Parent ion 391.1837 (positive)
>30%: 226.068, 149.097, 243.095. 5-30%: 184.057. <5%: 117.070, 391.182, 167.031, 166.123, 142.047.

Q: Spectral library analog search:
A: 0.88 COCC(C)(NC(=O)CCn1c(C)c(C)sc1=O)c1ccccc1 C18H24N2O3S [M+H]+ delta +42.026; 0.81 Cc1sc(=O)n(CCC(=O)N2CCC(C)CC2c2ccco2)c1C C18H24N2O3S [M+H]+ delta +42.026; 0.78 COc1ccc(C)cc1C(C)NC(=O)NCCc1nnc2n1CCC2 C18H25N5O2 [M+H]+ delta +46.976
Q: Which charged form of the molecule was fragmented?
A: [M+H]+
Q: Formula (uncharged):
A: C21H24F2N2O3
Q: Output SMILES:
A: c1ccc(C(C)(COC)NC(=O)CC(NC(C)=O)c2c(F)cccc2F)cc1
Q: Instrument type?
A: Bruker timsTOF Pro 2
Q: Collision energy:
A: 20 eV
Q: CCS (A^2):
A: 190.7
